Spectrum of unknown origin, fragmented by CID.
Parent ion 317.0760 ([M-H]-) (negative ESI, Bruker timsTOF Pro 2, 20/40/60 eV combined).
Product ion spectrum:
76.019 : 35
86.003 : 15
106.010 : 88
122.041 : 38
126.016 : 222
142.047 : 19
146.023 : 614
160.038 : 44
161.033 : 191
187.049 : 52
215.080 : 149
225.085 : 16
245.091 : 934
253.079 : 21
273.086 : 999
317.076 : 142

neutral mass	318.0827
precursor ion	C13H12F3N2O4-
neutral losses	CO2 (carbon dioxide) to 273.086
formula	C13H13F3N2O4
smiles	O=C(NC1(C(=O)O)CCOCC1)c1ccc(C(F)(F)F)cn1
